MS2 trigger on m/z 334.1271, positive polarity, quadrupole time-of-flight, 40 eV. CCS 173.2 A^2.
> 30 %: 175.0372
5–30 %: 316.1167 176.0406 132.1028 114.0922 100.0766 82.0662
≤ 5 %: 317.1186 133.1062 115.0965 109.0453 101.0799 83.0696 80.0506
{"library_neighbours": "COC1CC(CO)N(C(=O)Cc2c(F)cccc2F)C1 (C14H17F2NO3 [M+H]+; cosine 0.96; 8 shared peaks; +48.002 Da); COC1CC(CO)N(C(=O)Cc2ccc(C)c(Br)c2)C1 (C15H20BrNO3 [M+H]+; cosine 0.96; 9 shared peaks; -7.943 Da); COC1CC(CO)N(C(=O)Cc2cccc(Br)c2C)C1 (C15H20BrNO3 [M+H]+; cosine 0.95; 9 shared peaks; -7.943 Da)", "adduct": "[M+H]+", "formula": "C15H18F3NO4", "smiles": "C(=O)(Cc1ccc(OC(F)(F)F)cc1)N1CC(OC)CC1CO", "name": "1-[(2S,4S)-2-(hydroxymethyl)-4-methoxypyrrolidin-1-yl]-2-[4-(trifluoromethoxy)phenyl]ethan-1-one"}
